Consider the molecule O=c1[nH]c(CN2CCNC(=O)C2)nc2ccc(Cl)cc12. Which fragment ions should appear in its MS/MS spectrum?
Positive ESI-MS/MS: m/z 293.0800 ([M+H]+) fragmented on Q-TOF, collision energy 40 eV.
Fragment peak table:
- 85.0764, 999 C4H9N2+
- 99.0568, 42 C4H7N2O+
- 113.0717, 397 C5H9N2O+
- 181.0166, 252 C8H6ClN2O+
- 193.0164, 48 C9H6ClN2O+
- 195.0333, 49 C9H8ClN2O+
- 222.0428, 34 C10H9ClN3O+
CCS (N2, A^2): 167.9
